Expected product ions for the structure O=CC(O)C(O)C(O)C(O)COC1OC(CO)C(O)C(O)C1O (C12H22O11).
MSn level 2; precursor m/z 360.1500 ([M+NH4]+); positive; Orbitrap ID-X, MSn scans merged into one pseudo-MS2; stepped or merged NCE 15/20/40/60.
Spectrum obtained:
(41.039, 8);(43.018, 8);(45.033, 18);(53.039, 6);(55.018, 8);(57.033, 9);(61.028, 66);(69.033, 17);(73.028, 20);(81.033, 6);(85.028, 71);(91.039, 34);(97.028, 100);(99.044, 4);(103.039, 6);(109.028, 7);(127.039, 36);(145.049, 81);(163.060, 100)
